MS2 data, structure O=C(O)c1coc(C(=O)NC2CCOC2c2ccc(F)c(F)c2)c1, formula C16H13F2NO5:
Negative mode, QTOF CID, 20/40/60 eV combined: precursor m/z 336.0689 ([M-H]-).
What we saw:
large (over 30%) | 110.023 / 292.082
medium (5 to 30%) | 166.047
